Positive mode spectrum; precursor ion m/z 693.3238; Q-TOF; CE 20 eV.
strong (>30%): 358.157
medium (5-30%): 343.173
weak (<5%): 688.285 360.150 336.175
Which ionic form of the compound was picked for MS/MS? [2M+Na]+
Anyone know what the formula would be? C17H25N3O2S
